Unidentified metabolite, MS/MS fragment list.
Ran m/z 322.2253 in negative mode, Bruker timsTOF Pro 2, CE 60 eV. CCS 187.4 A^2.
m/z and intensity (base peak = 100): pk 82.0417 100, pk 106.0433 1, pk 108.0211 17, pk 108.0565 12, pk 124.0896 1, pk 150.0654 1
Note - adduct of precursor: [M-H]-
Neutral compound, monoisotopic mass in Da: 323.2321
Looking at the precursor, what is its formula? C16H28N5O2-
Fragment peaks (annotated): 108.0565 C5H6N3-, 108.0211 C4H2N3O-, 82.0417 C3H4N3-
Assignment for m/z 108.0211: C4H2N3O-
Deduce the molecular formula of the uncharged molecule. C16H29N5O2
What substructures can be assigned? amide, alcohol, tertiary amine, piperazine, pyrazole
Identify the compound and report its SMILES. CC(O)CN1CCN(CC(=O)Nc2ccnn2C(C)C)CC1C
